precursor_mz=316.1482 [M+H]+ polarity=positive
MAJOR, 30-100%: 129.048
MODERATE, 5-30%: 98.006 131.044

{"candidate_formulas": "C17H21N3OS (+1.2 ppm), C16H23ClFNO2 (+2.5 ppm), C14H19F2N3O3 (+4.7 ppm), C18H22NO2P (+6.7 ppm); 34 CHNOPSFCl formulas within 10 ppm", "formula": "C17H21N3OS", "precursor_ion": "C17H22N3OS+", "smiles": "CN(Cc1cscn1)C(=O)NCC1CCCc2ccccc21", "instrument": "Bruker timsTOF Pro 2", "collision_energy": "20 eV", "ccs": "171.8"}
